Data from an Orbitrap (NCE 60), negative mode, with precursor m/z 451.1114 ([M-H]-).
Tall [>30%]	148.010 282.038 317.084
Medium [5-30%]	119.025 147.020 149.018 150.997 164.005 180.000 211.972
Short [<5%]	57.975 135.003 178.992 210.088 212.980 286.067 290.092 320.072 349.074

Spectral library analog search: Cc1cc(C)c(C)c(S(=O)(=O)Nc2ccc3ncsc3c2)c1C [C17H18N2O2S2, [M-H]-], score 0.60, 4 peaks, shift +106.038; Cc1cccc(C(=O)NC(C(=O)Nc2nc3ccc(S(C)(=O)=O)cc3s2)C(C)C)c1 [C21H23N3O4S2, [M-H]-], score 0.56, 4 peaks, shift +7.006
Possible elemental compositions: C19H24N4O5S2 (-0.3 ppm), C15H28F3N2O4PS2 (+1.5 ppm), C14H16F4N8O5 (+1.5 ppm), C14H28O14S (-2.9 ppm), C17H24O14 (+4.6 ppm); 164 CHNOPSFCl formulas within 5 ppm
Best-fit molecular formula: C19H24N4O5S2
Can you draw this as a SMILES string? COCCN1CC(C(=O)Nc2nc3ccc(S(=O)(=O)N4CCCC4)cc3s2)CC1=O
